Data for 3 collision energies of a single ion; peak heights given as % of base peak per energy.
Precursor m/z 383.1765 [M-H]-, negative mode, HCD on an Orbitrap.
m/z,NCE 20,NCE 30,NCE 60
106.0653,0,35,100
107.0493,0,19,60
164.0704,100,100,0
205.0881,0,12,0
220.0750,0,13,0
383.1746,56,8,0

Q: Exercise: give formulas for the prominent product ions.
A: 205.0881 C15H11N-
Q: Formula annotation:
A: C25H24N2O2
Q: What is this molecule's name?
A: N-[2-(1H-indol-3-yl)-2-phenylethyl]-2-(2-methylphenoxy)acetamide
Q: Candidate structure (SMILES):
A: Cc1ccccc1OCC(=O)NCC(c1ccccc1)c1c[nH]c2ccccc12
